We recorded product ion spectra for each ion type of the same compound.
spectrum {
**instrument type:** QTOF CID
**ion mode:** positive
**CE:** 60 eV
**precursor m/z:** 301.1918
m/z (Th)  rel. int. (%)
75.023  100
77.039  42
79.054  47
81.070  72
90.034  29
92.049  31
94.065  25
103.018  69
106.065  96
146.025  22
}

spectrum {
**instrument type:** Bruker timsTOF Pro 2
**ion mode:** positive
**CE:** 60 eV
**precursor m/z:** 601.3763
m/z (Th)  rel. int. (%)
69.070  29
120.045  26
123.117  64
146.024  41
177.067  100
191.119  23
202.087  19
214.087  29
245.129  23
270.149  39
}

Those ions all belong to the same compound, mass 300.1845 from 301.1918 as [M+H]+, 300.1845 from 601.3763 as [2M+H]+.
Formula: C18H24N2O2
Fragments: from the [2M+H]+ precursor, 270.149 C17H20NO2+, 177.067 C9H9N2O2+, 146.024 C8H4NO2+, 123.117 C9H15+, 69.070 C5H9+
Smiles: CNC(=O)c1cccc(NC(=O)C2C(C=C(C)C)C2(C)C)c1
